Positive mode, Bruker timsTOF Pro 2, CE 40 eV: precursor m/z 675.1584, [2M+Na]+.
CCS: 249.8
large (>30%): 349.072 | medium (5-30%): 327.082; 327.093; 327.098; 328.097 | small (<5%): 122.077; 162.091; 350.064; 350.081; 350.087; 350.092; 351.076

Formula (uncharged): C16H14N4O2S
What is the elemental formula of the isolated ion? C32H28N8NaO4S2+
Structure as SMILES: O=S1(=O)c2cccc3cccc(c23)N1Cc1nc(C2CC2)n[nH]1
